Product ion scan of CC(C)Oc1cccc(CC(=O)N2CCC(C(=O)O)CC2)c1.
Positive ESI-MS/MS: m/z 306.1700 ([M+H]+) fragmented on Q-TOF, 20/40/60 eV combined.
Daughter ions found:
77.040(14) "C6H5+"
79.055(4) "C6H7+"
84.082(22) "C5H10N+"
94.066(6) "C6H8N+"
107.050(80) "C7H7O+"
112.077(49) "C6H10NO+"
130.087(97) "C6H12NO2+"
149.097(23) "C10H13O+"
264.124(72) "C14H18NO4+"
306.171(100) "C17H24NO4+"
